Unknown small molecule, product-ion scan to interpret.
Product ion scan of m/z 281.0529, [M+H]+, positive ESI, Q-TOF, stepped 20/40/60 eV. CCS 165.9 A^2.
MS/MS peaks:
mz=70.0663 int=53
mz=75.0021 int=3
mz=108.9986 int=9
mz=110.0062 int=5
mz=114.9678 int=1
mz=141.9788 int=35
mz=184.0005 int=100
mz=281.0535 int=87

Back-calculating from [M+H]+, 281.0529 - 1.0073 yields a neutral mass of 280.0456 Da.
Q: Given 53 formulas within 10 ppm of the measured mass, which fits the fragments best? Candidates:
C11H12N4OS2 +1.3 ppm, 100%
C8H13FN4O2S2 -2.8 ppm, 100%
C9H17N2O2PS2 -4.6 ppm, 100%
Coverage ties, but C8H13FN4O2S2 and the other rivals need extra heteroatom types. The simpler C11H12N4OS2 is right (+1.3 ppm; RDBE 8).
Sub-formulas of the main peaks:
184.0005 C6H6N3S2+, loss of C5H7NO
70.0663 C4H8N+, loss of C7H5N3OS2; pyrrolinium (proline/pyrrolidine immonium)
Which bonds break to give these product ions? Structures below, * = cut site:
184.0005 *Nc1nc(-c2cccs2)ns1
70.0663 *C1CCCN1
Compound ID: N-[3-(thiophen-2-yl)-1,2,4-thiadiazol-5-yl]pyrrolidine-2-carboxamide; molecular formula C11H12N4OS2; SMILES O=C(Nc1nc(-c2cccs2)ns1)C1CCCN1
